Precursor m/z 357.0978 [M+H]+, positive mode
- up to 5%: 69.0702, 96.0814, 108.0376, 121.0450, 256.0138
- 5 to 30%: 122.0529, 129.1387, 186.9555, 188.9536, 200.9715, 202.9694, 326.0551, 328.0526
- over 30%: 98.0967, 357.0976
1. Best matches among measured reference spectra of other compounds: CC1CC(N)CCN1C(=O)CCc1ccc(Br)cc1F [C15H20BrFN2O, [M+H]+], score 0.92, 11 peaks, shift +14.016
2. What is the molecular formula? C16H22BrFN2O
3. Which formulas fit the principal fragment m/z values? 200.9715 C8H7BrF+, 186.9555 C7H5BrF+, 129.1387 C7H17N2+, 122.0529 C8H7F+, 98.0967 C6H12N+
4. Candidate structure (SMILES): CNCC1CCCN(C(=O)CCc2ccc(Br)cc2F)C1
5. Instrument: Bruker timsTOF Pro 2
6. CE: 20/40/60 eV combined
7. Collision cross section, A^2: 167.9
